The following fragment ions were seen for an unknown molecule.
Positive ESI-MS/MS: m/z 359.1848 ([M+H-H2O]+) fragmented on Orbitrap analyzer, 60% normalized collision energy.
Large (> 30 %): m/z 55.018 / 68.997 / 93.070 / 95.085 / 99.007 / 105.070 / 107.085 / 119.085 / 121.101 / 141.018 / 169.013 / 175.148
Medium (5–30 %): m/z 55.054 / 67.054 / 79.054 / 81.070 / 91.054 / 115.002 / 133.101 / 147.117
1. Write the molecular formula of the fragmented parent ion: C21H27O5+
2. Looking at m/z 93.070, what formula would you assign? C7H9+
3. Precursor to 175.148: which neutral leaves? C8H8O5
4. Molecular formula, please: C21H28O6
5. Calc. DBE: 8
6. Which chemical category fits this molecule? Organoheterocyclic compounds / Naphthopyrans
7. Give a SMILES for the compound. CC12CCC3C(C)(C)C(O)CCC3(C)C1Cc1c(oc(C(=O)O)cc1=O)O2
